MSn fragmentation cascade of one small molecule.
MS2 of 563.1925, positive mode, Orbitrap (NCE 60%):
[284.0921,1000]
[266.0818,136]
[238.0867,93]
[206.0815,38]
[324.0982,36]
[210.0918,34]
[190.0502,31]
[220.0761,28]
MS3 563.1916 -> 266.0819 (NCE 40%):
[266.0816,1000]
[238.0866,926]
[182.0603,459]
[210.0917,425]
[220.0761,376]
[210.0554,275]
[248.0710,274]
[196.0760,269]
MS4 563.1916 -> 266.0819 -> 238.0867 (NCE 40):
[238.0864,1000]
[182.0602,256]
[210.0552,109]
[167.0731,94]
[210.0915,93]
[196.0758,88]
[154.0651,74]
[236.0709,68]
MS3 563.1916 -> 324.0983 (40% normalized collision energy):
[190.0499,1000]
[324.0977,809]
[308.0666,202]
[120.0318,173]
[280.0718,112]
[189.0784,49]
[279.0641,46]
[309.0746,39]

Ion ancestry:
C32H27N4O6+ -(C16H15N3O3)-> C16H12NO3+ -(CO)-> C15H12NO2+
C32H27N4O6+ -(C15H13NO2)-> C17H14N3O4+
- Which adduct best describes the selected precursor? [M+H]+
- From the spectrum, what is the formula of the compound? C32H26N4O6
- Structure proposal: COc1cc2nccc(Oc3ccc(NC(=O)c4cc5c(n(-c6ccccc6)c4=O)CCCC5=O)nc3)c2cc1OC
